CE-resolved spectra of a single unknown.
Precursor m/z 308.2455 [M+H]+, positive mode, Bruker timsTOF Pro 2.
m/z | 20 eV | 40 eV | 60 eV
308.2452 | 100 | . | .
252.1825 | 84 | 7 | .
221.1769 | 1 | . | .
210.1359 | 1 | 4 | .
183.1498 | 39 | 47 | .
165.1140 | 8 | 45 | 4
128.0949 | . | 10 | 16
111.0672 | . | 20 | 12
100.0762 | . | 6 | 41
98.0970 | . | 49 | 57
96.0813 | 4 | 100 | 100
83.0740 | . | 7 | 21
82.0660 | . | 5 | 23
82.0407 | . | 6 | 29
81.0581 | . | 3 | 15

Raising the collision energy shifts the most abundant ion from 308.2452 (C16H30N5O+) to 96.0813 (C6H10N+).
Major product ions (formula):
252.1825 C12H22N5O+, 183.1498 C10H19N2O+, 165.1140 C8H13N4+, 111.0672 C4H7N4+, 100.0762 C5H10NO+, 98.0970 C6H12N+, 96.0813 C6H10N+, 83.0740 C5H9N+
Formula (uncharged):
C16H29N5O
Which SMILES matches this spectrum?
CC1CN(Cc2ncnn2C(C)(C)C)CC1N1CCOCC1
